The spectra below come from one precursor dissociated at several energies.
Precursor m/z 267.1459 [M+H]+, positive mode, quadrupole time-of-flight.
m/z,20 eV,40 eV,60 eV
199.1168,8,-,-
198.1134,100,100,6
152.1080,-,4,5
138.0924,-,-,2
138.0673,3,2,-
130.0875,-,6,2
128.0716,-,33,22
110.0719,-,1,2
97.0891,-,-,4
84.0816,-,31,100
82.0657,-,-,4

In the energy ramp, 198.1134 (C10H16NO3+) starts as the base peak and 84.0816 (C5H10N+) ends as it.
1. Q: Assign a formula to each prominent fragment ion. 198.1134 C10H16NO3+; 128.0716 C6H10NO2+; 84.0816 C5H10N+
2. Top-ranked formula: C12H18N4O3
3. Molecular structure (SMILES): O=C(O)C1CCCCN1C(=O)CCCn1cncn1
